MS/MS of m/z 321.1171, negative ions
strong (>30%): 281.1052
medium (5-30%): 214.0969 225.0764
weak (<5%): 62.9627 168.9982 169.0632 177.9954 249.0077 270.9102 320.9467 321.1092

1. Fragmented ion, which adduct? [M-H]-
2. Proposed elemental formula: C15H16F2N4O2
3. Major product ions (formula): 281.1052 C15H13N4O2-; 225.0764 C12H9N4O-; 214.0969 C12H12N3O-
4. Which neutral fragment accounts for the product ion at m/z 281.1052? F2H2
5. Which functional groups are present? amide, benzene ring, pyrazole
6. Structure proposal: CCC(=O)Nc1cccc(C(=O)Nc2c(C(F)F)n[nH]c2C)c1
7. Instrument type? Bruker timsTOF Pro 2
8. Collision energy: 20/40/60 eV combined
9. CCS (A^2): 196.7
